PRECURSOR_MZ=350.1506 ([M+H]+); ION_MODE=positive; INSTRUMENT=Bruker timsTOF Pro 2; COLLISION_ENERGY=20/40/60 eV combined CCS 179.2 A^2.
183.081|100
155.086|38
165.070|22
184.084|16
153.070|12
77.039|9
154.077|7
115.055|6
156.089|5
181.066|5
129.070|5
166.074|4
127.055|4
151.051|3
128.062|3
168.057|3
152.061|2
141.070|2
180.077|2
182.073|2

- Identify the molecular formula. C20H19N3O3
- Do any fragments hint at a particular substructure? 77.039 = phenyl
- Which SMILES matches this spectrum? Cc1n[nH]c(=O)c(C(=O)NCc2ccccc2Oc2ccccc2)c1C
